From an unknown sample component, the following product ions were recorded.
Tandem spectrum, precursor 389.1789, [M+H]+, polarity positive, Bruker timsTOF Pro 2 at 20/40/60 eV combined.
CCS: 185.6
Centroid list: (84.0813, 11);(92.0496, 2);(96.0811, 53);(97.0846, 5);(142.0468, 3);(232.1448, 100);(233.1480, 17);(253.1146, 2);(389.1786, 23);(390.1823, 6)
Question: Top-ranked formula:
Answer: C20H22F2N4O2
Question: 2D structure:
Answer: O=C(CN1CCCCC1C(=O)Nc1cc(F)cc(F)c1)NCc1cccnc1
